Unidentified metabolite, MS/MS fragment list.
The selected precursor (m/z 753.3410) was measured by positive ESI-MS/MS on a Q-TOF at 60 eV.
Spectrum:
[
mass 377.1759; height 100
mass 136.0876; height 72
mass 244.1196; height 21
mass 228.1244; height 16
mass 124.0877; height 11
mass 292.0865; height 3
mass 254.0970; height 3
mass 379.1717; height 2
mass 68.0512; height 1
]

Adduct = [2M+H]+
Formula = C17H24N6O2S
Smiles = Cn1c(CNc2ccc(S(=O)(=O)N3CCCCC3)cn2)nnc1C1CC1
